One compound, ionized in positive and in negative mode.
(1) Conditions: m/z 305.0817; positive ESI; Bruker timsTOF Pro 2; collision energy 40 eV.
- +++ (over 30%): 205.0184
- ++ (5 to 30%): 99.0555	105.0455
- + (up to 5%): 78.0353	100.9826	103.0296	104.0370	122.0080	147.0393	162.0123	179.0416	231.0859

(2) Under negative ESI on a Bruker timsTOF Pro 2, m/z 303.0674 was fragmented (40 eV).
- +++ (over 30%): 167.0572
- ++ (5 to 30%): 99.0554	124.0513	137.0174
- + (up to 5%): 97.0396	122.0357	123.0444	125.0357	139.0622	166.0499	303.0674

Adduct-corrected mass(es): 304.0744 from 305.0817 as [M+H]+; 304.0747 from 303.0674 as [M-H]-.
Proposed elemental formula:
C12H12N6O2S
Fragment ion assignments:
from the [M+H]+ precursor, 205.0184 C8H5N4OS+; 99.0555 C4H7N2O+
Deduced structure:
N(C(=O)N1CCNC(=O)C1)c1nnc(-c2ccccn2)s1
